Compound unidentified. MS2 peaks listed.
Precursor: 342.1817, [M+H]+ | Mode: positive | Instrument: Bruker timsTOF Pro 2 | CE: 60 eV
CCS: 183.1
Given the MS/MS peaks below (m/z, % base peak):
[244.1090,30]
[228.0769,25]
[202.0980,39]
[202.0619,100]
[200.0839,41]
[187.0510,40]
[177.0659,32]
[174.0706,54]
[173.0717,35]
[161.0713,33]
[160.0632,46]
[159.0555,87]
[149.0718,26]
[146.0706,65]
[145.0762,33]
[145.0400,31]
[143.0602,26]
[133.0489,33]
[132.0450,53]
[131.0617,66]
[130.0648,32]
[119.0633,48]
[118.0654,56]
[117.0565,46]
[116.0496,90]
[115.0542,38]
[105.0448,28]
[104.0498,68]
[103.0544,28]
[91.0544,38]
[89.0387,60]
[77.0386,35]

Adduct [M+H]+ -> M = 342.1817 - 1.0073 = 341.1744 Da
Q: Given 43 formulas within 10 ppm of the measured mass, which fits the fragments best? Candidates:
C12H23N9OS -0.6 ppm, 95%
C19H23N3O3 +1.4 ppm, 93%
C17H22F3N3O +8.6 ppm, 92%
On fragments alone C19H23N3O3 and C12H23N9OS are a draw. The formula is C19H23N3O3 (+1.4 ppm, RDBE 10).
Diagnostic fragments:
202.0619 C10H8N3O2+, loss of C9H16O
159.0555 C9H7N2O+, loss of C10H17NO2
146.0706 C8H8N3+, loss of C11H16O3
131.0617 C8H7N2+, loss of C11H17NO3
118.0654 C8H8N+, loss of C11H16N2O3
116.0496 C8H6N+, loss of C11H18N2O3
104.0498 C7H6N+, loss of C12H18N2O3
Taken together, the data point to Cc1noc2nc(C3CC3)cc(C(=O)N3CCOC4CCCCC43)c12 (C19H23N3O3).
